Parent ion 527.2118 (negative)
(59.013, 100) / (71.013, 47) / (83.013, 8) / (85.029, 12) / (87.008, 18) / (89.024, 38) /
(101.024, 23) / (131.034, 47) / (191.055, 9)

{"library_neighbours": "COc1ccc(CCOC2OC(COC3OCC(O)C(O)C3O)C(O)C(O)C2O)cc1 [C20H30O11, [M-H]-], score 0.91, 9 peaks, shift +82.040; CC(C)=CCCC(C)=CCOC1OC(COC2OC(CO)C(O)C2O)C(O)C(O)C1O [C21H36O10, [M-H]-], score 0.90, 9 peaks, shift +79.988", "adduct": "[M-H]-", "neutral_mass": "528.2207", "formula": "C25H36O12", "precursor_ion": "C25H35O12-", "smiles": "OCC=CC#CC#CC=CCCC(CCO)OC1OC(CO)C(O)C(O)C1OC1OCC(O)C(O)C1O", "name": "Coreoside b", "instrument": "Orbitrap ID-X", "collision_energy": "NCE 60"}
